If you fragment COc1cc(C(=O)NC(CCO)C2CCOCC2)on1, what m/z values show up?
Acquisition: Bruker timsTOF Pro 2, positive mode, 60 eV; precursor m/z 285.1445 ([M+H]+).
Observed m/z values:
126.019: 76 | 105.071: 12 | 100.039: 2 | 97.066: 3 | 95.086: 12 | 93.072: 2 | 92.064: 4 | 91.055: 73 | 85.016: 3 | 83.048: 3 | 83.000: 17 | 81.071: 29 | 79.055: 100 | 77.039: 76 | 71.049: 2 | 70.029: 11 | 68.998: 3 | 68.013: 6 | 67.055: 29 | 65.039: 12
